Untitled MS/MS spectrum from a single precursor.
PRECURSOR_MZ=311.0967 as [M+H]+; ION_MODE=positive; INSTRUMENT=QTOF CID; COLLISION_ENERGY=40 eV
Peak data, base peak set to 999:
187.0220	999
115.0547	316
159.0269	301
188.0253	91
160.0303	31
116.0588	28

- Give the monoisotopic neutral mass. 310.0888
- Deduce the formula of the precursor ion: C16H15N4OS+
- Interpreted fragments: 187.0220 C11H7OS+; 159.0269 C10H7S+
- Any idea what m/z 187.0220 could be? C11H7OS+
- The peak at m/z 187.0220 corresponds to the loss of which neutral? C5H8N4
- What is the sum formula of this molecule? C16H14N4OS
- Index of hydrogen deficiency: 12
- Structural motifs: amide, benzene ring, thiophene
- Can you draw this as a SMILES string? O=C(c1sccc1-c1ccccc1)N1CC(n2ccnn2)C1
